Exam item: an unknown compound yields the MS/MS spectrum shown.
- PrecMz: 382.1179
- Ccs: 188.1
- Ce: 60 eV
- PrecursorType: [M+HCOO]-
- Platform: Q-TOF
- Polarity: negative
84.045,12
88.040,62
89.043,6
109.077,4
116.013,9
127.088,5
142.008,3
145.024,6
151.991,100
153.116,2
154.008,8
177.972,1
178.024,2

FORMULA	C16H20ClN3O3
SMILES	CC1CN(C(=O)CN2CCOc3ccc(Cl)cc32)CC1C(N)=O
